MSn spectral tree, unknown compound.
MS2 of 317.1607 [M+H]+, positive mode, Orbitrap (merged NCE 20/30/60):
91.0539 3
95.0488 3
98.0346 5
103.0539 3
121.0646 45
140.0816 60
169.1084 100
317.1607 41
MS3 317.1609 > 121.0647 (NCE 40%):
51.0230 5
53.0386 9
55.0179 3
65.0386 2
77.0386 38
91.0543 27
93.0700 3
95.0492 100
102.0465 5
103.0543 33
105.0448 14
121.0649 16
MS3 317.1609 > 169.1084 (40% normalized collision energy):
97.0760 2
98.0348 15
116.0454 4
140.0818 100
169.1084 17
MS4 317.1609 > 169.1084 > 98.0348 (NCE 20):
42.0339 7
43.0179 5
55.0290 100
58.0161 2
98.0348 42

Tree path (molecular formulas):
C16H21N4O3+ -(C8H12N4O2)-> C8H9O+
C16H21N4O3+ -(C9H8O2)-> C7H13N4O+ -(C4H9N)-> C3H4N3O+
Formula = C16H20N4O3
Smiles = Cc1ccc(CC(=O)N2CCCC(c3n[nH]c(=O)[nH]3)C2)cc1O
